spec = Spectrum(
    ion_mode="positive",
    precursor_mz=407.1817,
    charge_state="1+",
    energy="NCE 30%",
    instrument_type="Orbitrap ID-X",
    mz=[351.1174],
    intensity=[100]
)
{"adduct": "[M+H]+", "formula": "C19H21F3N6O", "fragments": "351.1174 C15H14F3N6O+", "smiles": "FC(F)(F)c1c(C(=O)Nc2ccc(-n3nc(C)cc3C)nc2)cnn1C(C)(C)C"}
